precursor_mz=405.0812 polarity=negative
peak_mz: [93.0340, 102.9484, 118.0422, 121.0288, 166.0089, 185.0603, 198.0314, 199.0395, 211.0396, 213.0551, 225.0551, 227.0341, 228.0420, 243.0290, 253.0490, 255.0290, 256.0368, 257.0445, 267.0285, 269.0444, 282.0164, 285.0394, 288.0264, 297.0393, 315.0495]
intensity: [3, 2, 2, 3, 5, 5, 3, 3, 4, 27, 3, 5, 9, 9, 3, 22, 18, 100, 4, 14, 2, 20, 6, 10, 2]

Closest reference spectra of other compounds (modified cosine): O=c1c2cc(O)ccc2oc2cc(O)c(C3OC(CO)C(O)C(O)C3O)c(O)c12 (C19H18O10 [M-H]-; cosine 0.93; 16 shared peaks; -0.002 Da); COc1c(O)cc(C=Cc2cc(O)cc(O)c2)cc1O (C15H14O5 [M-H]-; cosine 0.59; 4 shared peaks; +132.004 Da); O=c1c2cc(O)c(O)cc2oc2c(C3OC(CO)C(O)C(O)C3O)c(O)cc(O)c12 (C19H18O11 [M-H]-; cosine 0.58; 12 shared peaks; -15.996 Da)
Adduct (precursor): [M-H]-
What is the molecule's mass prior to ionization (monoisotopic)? 406.0900
Formula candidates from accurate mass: C10H24Cl2N8OS2 (-1.7 ppm), C11H19ClF3N6O3P (-3.0 ppm), C11H19FN2O13 (+3.3 ppm), C19H18O10 (-3.7 ppm); 117 CHNOPSFCl formulas within 5 ppm
MolecularFormula: C19H18O10
Label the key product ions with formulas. 257.0445 C14H9O5-, 255.0290 C14H7O5-, 213.0551 C13H9O3-
Based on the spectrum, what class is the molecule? Organoheterocyclic compounds > Benzopyrans > 1-benzopyrans
Canonical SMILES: O=c1c2cc(O)ccc2oc2c(C3OC(CO)C(O)C(O)C3O)c(O)cc(O)c12
Any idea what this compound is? Lancerin
Where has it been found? Polygala tenuifolia, Polygala caudata, Tripterospermum lanceolatum, Polygala sibirica
Instrument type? Orbitrap ID-X
CE: NCE 60%
